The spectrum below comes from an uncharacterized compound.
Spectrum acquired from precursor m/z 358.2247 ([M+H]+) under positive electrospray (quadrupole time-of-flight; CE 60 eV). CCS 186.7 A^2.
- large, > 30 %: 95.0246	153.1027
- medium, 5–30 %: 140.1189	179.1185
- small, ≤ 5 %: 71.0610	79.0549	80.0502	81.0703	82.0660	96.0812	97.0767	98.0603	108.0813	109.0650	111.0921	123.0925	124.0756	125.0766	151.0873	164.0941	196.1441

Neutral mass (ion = [M+H]+): 358.2247 - 1.0073 = 357.2174 Da.
Formula: C19H27N5O2, +2.7 ppm, RDBE 9 (one of 29 candidates at 10 ppm).
Candidate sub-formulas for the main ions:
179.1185 C10H15N2O+, loss of C9H13N3O
153.1027 C8H13N2O+, loss of C11H15N3O
151.0873 C8H11N2O+, loss of C11H17N3O
140.1189 C7H14N3+, loss of C12H14N2O2
95.0246 C4H3N2O+, loss of C15H25N3O
81.0703 C6H9+, loss of C13H19N5O2
Output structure C1(c2nnc(CC)o2)CCCN(C(=O)c2ccnn2C2CCCC2)C1C, formula C19H27N5O2.
Stereochemistry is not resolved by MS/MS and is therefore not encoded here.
